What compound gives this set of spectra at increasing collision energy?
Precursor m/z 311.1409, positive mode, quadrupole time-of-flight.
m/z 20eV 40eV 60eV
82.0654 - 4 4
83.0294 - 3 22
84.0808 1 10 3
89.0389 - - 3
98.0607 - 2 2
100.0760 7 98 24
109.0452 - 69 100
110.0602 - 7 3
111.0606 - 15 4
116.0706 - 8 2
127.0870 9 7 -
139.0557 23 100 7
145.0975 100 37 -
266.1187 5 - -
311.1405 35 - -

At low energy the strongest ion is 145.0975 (C6H13N2O2+), but at high energy 109.0452 (C7H6F+) outgrows it.
Adduct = [M+H]+
Formula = C15H19FN2O4
Smiles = COc1ccc(F)cc1CC(=O)N1CCCC(O)(C(N)=O)C1
Name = 1-[2-(5-fluoro-2-methoxyphenyl)acetyl]-3-hydroxypiperidine-3-carboxamide
